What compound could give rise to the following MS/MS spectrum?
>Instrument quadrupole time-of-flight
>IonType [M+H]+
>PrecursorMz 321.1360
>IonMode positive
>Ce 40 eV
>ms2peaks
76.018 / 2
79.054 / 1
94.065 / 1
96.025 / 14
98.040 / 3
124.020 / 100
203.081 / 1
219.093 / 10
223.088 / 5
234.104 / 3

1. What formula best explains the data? C15H17FN4O3
2. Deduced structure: Cc1noc(CC2(O)CCCN(C(=O)c3ccncc3F)C2)n1
